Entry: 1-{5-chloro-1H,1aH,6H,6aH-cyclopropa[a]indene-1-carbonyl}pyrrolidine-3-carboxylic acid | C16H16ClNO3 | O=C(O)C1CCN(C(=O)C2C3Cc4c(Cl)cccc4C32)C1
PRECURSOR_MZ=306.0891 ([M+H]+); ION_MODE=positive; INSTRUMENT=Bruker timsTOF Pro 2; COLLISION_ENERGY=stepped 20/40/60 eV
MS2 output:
DOMINANT (above 30% of base peak): m/z 116.0709, 127.0544, 128.0625, 163.0311, 191.0264
INTERMEDIATE (5-30%): m/z 98.0604, 156.0572, 306.0896
MINOR (below 5%): m/z 70.0650, 149.0158
Collision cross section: 173.3
